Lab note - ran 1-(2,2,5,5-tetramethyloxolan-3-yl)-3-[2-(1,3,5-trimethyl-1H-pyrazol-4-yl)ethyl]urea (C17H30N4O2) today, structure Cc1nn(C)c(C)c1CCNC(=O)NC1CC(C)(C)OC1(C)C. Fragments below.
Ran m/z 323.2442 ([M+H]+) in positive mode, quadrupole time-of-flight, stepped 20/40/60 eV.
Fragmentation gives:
> 30 %: [137.1083 [C8H13N2+] 180.1140 [C9H14N3O+] 323.2447 [C17H31N4O2+]]
5–30 %: [109.1022 [C8H13+] 126.1286 [C8H16N+] 154.1350 [C8H16N3+] 197.1404 [C9H17N4O+] 249.1723 [C13H21N4O+] 305.2342 [C17H29N4O+]]
≤ 5 %: [80.0508 [C5H6N+] 81.0581 [C5H7N+] 82.0666 [C5H8N+] 86.0973 [C5H12N+] 88.0765 [C4H10NO+] 122.0845 [C7H10N2+] 267.1822 [C13H23N4O2+]]
Collision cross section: 181.0
